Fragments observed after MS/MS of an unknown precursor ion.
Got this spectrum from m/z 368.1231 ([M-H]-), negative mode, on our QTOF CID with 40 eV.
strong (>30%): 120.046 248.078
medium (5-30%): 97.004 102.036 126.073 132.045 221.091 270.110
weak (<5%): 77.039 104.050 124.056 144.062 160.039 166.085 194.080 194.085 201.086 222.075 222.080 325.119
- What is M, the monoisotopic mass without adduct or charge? 369.1300
- Deduce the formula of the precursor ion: C17H17F3N3O3-
- Base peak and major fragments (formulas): 194.080 C8H11F3NO-; 126.073 C7H9FN-; 97.004 C3HN2O2-
- State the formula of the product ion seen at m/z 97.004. C3HN2O2-
- What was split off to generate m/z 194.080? C9H6N2O2
- Identify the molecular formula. C17H18F3N3O3
- What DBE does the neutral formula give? 9
- Which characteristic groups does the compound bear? amide; benzene ring; trifluoromethyl
- Propose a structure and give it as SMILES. O=C(COc1nnc(-c2ccccc2)o1)NC1CCCC(C(F)(F)F)C1
